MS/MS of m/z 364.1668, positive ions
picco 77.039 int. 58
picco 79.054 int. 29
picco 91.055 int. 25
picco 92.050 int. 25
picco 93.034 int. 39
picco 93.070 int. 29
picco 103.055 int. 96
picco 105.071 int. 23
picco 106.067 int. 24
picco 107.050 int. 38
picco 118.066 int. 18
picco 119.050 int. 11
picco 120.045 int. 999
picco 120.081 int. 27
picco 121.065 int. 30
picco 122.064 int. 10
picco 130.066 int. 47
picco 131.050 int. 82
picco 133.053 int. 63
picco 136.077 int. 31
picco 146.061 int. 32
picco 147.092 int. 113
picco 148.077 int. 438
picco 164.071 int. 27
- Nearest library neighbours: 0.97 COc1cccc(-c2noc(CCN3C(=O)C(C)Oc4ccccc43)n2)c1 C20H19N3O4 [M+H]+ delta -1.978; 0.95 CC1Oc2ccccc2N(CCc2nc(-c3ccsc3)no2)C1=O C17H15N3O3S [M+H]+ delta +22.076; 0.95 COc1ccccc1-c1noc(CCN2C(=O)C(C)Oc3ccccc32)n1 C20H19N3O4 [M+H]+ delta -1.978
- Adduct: [M+H]+
- Neutral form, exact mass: 363.1583
- Formula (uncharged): C21H21N3O3
- Characteristic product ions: 77.039 = phenyl
- functional_groups: lactam; benzene ring
- Propose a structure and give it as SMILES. CCc1ccc(-c2noc(CCN3C(=O)C(C)Oc4ccccc43)n2)cc1
- Instrument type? Bruker timsTOF Pro 2
- Collision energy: 60 eV
- Collision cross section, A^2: 188.8
